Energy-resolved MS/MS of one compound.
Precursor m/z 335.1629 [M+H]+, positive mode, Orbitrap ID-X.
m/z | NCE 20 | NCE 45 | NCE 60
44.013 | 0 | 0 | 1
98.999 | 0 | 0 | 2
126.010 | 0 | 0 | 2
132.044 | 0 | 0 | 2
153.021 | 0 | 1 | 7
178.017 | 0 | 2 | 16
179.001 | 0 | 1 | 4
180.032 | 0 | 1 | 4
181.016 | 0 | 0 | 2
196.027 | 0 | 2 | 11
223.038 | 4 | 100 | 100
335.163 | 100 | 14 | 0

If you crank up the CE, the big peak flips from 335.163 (C17H24ClN4O+) to 223.038 (C9H8ClN4O+).
Question: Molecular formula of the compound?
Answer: C17H23ClN4O
Question: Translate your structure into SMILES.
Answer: c1nncn1-c1ccc(Cl)c(C(=O)NC(C)(C)CC(C)(C)C)c1
